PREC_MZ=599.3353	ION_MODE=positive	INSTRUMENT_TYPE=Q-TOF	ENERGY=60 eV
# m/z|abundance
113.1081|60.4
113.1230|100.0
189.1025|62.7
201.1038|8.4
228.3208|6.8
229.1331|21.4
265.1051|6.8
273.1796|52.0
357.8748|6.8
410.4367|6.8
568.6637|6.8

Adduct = [2M+H]+
Formula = C17H21N3O2
Precursor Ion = C34H43N6O4+
Fragments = 229.1331 C14H17N2O+; 201.1038 C12H13N2O+; 189.1025 C11H13N2O+; 113.1081 C6H13N2+
Groups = lactam, tertiary amine, benzene ring, piperazine
Smiles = CCC1C(=O)NCCN1Cc1cc(-c2ccc(C)cc2)no1
